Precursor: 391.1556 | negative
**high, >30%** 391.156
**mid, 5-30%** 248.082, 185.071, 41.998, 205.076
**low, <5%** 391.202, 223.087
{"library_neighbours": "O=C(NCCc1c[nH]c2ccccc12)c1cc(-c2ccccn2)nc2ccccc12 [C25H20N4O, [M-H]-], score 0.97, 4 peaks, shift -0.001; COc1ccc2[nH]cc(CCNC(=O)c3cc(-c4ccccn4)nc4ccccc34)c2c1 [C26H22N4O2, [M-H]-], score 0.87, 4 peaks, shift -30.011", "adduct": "[M-H]-", "candidate_formulas": "C13H28F3N4O2PS (+1.6 ppm), C25H20N4O (-2.1 ppm), C14H31ClFN2O5P (-3.7 ppm), C15H31Cl2FN2O4 (-4.1 ppm), C15H29N4O4PS (-4.7 ppm); 59 CHNOPSFCl formulas within 5 ppm", "formula": "C25H20N4O", "diagnostic_ions": "41.998 = cyanate", "class": "Organoheterocyclic compounds > Quinolines and derivatives > Quinoline carboxamides", "smiles": "O=C(NCCc1c[nH]c2ccccc12)c1cc(-c2cccnc2)nc2ccccc12", "instrument": "Orbitrap ID-X", "collision_energy": "NCE 20%"}
